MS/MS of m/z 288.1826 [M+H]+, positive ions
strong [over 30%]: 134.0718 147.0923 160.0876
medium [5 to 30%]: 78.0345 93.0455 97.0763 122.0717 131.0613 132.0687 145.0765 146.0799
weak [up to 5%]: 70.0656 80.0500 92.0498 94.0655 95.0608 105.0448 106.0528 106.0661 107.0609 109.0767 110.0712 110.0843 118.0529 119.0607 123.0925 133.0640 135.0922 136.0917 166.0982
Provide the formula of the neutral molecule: C15H21N5O. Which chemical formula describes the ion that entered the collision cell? C15H22N5O+. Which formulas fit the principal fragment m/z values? 160.0876 C9H10N3+; 147.0923 C9H11N2+; 134.0718 C7H8N3+. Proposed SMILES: COC1CC(c2nc(C)c(C)[nH]2)N(c2nccc(C)n2)C1. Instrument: Bruker timsTOF Pro 2. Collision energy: 60 eV. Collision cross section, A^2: 166.6.
